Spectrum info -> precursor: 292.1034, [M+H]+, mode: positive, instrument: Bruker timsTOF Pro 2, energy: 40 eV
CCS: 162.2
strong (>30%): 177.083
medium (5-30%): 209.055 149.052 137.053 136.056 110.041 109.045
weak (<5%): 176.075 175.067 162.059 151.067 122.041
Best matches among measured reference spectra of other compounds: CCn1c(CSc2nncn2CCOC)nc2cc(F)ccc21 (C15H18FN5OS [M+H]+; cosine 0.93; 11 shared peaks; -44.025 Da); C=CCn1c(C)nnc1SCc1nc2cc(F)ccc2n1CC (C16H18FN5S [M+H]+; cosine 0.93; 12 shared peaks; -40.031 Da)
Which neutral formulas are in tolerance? C8H17F3N3O3P (+0.6 ppm), C10H15F2N5OS (-1.4 ppm), C13H14FN5S (+2.5 ppm), C10H12F3N5O2 (+6.2 ppm), C15H15ClFN3 (+7.8 ppm); 31 CHNOPSFCl formulas within 10 ppm
Which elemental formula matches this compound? C13H14FN5S
Predicted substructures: thioether; benzene ring; imidazole; aryl fluoride
Annotated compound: 1-ethyl-5-fluoro-2-{[(4-methyl-4H-1,2,4-triazol-3-yl)sulfanyl]methyl}-1H-1,3-benzodiazole
Proposed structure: Cn1cnnc1SCc1nc2cc(F)ccc2n1CC
